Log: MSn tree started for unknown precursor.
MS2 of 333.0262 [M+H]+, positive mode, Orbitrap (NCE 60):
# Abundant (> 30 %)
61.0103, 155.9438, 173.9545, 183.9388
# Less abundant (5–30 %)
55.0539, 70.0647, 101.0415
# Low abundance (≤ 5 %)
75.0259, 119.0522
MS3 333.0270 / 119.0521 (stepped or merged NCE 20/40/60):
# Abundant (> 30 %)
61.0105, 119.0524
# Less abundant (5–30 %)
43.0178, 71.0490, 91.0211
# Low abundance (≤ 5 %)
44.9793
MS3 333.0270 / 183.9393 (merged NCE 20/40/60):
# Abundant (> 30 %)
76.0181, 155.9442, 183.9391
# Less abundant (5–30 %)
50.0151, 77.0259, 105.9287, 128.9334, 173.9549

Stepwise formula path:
C12H18BrN2O2S+, minus C7H7BrN2O gives C5H11OS+
C12H18BrN2O2S+, minus C6H15NOS gives C6H3BrNO+
{"formula": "C12H17BrN2O2S", "smiles": "COC(CCSC)CNC(=O)c1cncc(Br)c1"}
